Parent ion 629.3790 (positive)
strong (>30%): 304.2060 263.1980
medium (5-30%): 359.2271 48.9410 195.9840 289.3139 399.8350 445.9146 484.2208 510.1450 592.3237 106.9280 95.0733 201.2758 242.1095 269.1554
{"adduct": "[2M+Na]+", "neutral_mass": "303.1947", "formula": "C17H25N3O2", "precursor_ion": "C34H50N6NaO4+", "fragments": "95.0733 C6H9N+", "smiles": "O=C1CC(c2noc(CCC3CCC3)n2)CN1CC1CCC1", "instrument": "Bruker timsTOF Pro 2", "collision_energy": "60 eV", "ccs": "252.5"}
